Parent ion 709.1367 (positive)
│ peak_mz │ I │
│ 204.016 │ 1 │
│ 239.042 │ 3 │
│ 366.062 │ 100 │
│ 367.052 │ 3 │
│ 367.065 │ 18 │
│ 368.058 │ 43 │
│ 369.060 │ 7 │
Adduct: [2M+Na]+
Formula: C17H14ClN3O3
Groups: amide; benzene ring; aryl chloride
Smiles: O=C(CCn1[nH]c(=O)c2ccccc2c1=O)Nc1cccc(Cl)c1
Name: N-(3-chlorophenyl)-3-(1,4-dioxo-1,2,3,4-tetrahydrophthalazin-2-yl)propanamide
Instrument: Bruker timsTOF Pro 2
Collision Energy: 60 eV
Ccs: 240.3
